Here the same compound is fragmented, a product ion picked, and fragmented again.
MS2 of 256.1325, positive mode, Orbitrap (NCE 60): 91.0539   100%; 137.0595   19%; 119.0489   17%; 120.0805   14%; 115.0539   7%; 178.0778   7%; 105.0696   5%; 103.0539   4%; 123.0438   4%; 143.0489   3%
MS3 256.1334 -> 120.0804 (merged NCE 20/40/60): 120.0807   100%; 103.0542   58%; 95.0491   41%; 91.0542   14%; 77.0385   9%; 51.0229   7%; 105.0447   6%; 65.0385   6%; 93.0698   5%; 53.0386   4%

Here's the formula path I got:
C16H18NO2+ -(C8H8O2)-> C8H10N+
Ion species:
[M+H]+
Suggest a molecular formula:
C16H17NO2
Which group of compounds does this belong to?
Benzazepines
Report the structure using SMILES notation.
Oc1cc2c(cc1O)C(c1ccccc1)CNCC2
